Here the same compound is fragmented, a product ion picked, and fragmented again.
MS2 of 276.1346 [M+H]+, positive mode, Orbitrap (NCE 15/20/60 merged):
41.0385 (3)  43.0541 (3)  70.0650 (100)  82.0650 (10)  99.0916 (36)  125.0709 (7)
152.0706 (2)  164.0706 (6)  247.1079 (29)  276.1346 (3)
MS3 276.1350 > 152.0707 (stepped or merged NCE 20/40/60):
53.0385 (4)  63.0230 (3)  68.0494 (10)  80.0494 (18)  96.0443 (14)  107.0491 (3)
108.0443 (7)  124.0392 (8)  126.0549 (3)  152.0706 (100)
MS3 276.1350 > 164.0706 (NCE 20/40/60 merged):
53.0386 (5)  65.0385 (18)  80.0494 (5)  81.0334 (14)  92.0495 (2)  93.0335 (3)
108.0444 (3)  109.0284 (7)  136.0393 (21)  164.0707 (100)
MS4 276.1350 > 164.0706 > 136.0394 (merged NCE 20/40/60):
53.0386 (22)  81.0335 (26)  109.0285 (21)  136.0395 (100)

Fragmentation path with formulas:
C14H18N3O3+ -(C6H8N2O)-> C8H10NO2+
C14H18N3O3+ -(C5H8N2O)-> C9H10NO2+ -(C2H4)-> C7H6NO2+
Q: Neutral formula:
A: C14H17N3O3
Q: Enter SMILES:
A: O=C(Nc1cccc2c1OCCO2)NC1C2CNCC21
